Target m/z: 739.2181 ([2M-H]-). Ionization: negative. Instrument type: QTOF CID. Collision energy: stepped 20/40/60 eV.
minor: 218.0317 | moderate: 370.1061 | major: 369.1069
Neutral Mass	370.1133
Formula	C15H22N4O3S2
Smiles	C1CC(c2nc(=O)[nH][nH]2)CCN1S(=O)(=O)c1ccc(C(C)(C)C)s1
